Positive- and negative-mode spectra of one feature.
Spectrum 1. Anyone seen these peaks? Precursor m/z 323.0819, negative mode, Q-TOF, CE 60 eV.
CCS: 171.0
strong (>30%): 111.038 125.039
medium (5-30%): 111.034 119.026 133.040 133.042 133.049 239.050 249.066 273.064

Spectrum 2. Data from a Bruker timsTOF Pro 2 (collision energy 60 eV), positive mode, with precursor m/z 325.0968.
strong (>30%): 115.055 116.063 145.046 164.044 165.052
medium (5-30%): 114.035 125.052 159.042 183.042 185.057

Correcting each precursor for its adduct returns 324.0892 from 323.0819 as [M-H]-; 324.0895 from 325.0968 as [M+H]+.
1. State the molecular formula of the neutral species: C16H12F4N2O
2. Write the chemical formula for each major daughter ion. from the [M-H]- precursor, 273.064 C15H8F3N2-, 133.042 C7H5N2O-, 125.039 C10H5-, 119.026 C6H3N2O-
3. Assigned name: N-(3-fluoropyridin-4-yl)-1-[4-(trifluoromethyl)phenyl]cyclopropane-1-carboxamide
4. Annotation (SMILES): O=C(Nc1ccncc1F)C1(c2ccc(C(F)(F)F)cc2)CC1
